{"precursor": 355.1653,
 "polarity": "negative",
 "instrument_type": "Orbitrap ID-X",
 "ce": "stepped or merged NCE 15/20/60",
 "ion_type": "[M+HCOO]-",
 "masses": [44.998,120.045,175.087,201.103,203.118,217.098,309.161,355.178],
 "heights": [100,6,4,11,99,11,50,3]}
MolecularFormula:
C19H22N2O2
What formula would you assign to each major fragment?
309.161 C19H21N2O2-, 217.098 C12H13N2O2-, 203.118 C12H15N2O-
What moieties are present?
amide, alcohol, secondary amine, benzene ring, pyrrolidine
Output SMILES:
O=C(NC(c1ccccc1)C(O)c1ccccc1)C1CCCN1
